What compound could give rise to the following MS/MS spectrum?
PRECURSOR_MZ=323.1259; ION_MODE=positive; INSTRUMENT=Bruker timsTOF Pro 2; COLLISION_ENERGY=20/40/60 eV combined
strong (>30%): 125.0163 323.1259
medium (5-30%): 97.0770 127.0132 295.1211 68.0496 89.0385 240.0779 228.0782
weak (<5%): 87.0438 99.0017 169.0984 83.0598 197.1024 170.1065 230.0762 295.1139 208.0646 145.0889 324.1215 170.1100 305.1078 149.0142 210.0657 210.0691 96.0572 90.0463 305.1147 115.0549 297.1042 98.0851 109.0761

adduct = [M+H]+
formula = C15H19ClN4O2
smiles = Cn1cc(CN(CCCC(=O)O)Cc2cccc(Cl)c2)nn1
